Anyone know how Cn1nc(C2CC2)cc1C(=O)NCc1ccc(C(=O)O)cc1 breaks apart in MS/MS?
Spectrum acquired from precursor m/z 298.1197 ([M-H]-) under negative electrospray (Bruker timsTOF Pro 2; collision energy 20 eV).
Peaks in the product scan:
(254.1303,1.000),(298.1203,0.545),(164.0834,0.354),(121.0771,0.059),(104.0504,0.033)
